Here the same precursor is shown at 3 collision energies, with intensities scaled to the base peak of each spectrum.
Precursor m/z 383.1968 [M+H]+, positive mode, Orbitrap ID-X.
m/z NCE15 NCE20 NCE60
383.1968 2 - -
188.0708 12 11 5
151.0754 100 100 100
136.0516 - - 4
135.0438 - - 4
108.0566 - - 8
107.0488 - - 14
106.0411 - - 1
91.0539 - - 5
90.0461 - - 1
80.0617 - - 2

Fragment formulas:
188.0708 C11H10NO2+; 151.0754 C9H11O2+; 107.0488 C7H7O+
Which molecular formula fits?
C22H26N2O4
Give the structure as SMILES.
CCN(Cc1ccc(OC)c(OC)c1)C(=O)c1ccc2c(c1)CCCC(=O)N2
